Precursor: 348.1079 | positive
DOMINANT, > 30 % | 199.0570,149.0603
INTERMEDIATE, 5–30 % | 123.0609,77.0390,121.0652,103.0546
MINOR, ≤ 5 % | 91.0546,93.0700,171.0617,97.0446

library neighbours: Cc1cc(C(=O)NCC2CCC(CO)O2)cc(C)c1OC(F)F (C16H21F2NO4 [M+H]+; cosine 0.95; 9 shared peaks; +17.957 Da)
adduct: [M+H]+
candidate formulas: C15H19F2NO4S (+1.0 ppm), C15H17ClF3N3O (-1.7 ppm), C18H21NO2S2 (-2.2 ppm), C14H22Cl2F3NO (-7.0 ppm); 79 CHNOPSFCl formulas within 10 ppm
formula: C15H19F2NO4S
fragments: 199.0570 C10H9F2O2+, 123.0609 C8H8F+, 121.0652 C8H9O+, 103.0546 C8H7+, 91.0546 C7H7+, 77.0390 C6H5+
diagnostic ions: 77.0390 = phenyl
groups: amide, sulfone, benzene ring
smiles: Cc1cc(C(=O)N2CCS(=O)(=O)C(C)C2)cc(C)c1OC(F)F
instrument: Bruker timsTOF Pro 2
collision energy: 20/40/60 eV combined
ccs: 179.9
